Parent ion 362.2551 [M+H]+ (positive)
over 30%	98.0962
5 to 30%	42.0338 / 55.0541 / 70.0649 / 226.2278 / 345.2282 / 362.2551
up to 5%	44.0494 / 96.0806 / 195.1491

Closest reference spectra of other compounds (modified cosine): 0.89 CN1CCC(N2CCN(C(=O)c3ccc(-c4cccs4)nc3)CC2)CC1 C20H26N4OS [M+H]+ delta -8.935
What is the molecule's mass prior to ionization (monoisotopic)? 361.2478
What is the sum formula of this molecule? C19H31N5O2
Neutral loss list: H3N (ammonia) to 345.2282
Output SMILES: CN1CCC(N2CCC(CCNC(=O)c3ccc(C(N)=O)[nH]3)CC2)CC1
Instrument: Orbitrap ID-X, MSn scans merged into one pseudo-MS2
Energy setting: stepped or merged NCE 20/30/40/60
